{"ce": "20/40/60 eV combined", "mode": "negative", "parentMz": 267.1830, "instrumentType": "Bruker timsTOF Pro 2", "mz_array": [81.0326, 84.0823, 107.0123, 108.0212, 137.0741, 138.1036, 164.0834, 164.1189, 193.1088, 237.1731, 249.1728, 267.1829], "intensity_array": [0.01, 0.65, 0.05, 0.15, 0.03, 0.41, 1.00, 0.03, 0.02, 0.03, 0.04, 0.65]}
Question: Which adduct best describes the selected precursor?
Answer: [M-H]-
Question: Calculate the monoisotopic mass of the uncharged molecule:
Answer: 268.1899
Question: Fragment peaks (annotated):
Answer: 164.0834 C8H10N3O-; 138.1036 C7H12N3-; 84.0823 C5H10N-
Question: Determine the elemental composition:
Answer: C13H24N4O2
Question: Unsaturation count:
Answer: 4
Question: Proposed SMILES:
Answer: CC(C)Cn1cc(NC(=O)N(CCO)C(C)C)cn1
Question: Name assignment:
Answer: 3-(2-hydroxyethyl)-1-[1-(2-methylpropyl)-1H-pyrazol-4-yl]-3-(propan-2-yl)urea
